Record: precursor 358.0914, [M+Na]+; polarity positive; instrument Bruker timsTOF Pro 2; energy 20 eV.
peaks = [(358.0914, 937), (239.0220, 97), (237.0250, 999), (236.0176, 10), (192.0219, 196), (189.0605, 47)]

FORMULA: C17H21NO2S2
FRAGMENTS: 237.0250 C9H12NNaOS2+, 192.0219 C8H9NaO2S+
SMILES: COc1cccc(CS(=O)Cc2csc(C3CCCC3)n2)c1
